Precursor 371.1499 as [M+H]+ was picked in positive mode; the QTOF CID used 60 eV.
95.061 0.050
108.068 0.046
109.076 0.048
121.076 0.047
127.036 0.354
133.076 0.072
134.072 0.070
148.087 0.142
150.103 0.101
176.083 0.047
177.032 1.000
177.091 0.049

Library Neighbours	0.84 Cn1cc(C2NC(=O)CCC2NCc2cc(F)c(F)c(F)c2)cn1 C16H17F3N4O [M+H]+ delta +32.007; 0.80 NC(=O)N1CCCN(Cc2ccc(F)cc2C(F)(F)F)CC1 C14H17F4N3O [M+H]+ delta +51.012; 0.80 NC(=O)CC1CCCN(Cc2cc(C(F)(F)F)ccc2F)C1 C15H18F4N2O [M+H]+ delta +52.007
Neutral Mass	370.1417
Formula	C17H18F4N4O
Fragments	177.032 C8H5F4+; 150.103 C8H12N3+; 148.087 C8H10N3+; 133.076 C8H9N2+; 127.036 C7H5F2+
Smiles	Cn1cc(C2NC(=O)CCC2NCc2cc(C(F)(F)F)ccc2F)cn1
